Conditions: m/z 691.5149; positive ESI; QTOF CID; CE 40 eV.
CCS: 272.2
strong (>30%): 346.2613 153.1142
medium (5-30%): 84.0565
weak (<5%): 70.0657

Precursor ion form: [2M+H]+. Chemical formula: C19H31N5O. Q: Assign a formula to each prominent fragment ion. 346.2613 C19H32N5O+; 153.1142 C7H13N4+; 84.0565 C3H6N3+. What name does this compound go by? 2-(4-methyl-4H-1,2,4-triazol-3-yl)-N-{spiro[5.5]undecan-3-yl}pyrrolidine-1-carboxamide. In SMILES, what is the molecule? Cn1cnnc1C1CCCN1C(=O)NC1CCC2(CCCCC2)CC1.
